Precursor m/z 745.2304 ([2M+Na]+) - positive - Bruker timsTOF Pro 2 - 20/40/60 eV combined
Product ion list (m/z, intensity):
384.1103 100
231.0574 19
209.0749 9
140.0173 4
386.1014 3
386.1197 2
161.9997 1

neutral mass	361.1209
formula	C16H19N5O3S
fragments	384.1103 C16H19N5NaO3S+, 209.0749 C10H13N2OS+
groups	amide; tertiary amine; pyrrolidine; thiophene
smiles	NC(=O)c1csc(CN2CCCC2c2nc(C(=O)NC3CC3)no2)c1
